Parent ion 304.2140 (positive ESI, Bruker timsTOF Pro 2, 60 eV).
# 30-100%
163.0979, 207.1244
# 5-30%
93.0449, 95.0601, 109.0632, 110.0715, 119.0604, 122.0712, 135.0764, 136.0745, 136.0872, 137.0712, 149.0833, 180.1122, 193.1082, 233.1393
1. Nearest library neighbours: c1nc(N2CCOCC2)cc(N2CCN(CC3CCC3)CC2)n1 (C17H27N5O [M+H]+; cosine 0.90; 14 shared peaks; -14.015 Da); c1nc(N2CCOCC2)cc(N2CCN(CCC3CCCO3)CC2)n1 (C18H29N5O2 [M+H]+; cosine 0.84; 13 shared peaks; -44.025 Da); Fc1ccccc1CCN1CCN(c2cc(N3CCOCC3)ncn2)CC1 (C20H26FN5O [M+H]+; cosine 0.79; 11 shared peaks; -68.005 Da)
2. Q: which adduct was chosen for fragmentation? [M+H]+
3. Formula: C16H25N5O
4. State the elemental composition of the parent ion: C16H26N5O+
5. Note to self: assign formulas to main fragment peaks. 233.1393 C12H17N4O+, 207.1244 C10H15N4O+, 193.1082 C9H13N4O+, 163.0979 C8H11N4+, 149.0833 C7H9N4+, 136.0872 C7H10N3+, 122.0712 C6H8N3+, 119.0604 C7H7N2+
6. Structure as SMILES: c1nc(N2CCOCC2)cc(N2CCN(CC3CC3)CC2)n1
